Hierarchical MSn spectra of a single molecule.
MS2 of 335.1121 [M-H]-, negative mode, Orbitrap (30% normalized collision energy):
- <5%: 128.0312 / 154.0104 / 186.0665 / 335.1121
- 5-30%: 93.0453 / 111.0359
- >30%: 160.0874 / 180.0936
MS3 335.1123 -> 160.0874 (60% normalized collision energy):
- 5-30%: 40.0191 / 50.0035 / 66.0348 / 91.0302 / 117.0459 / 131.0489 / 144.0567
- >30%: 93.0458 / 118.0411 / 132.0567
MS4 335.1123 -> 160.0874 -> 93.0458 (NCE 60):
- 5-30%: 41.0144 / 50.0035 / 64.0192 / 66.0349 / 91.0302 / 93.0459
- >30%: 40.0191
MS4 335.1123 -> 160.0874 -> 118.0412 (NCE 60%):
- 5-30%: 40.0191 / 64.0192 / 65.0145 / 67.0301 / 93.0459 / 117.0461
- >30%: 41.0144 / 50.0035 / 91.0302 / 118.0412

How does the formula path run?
C16H14F3N4O- -(C7H4F3NO)-> C9H10N3- -(C4H5N)-> C5H5N2-
C16H14F3N4O- -(C7H4F3NO)-> C9H10N3- -(C3H6)-> C6H4N3-
Formula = C16H15F3N4O
Smiles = c1(NC(=O)N2CCN(c3ncccc3F)CC2)cc(F)cc(F)c1
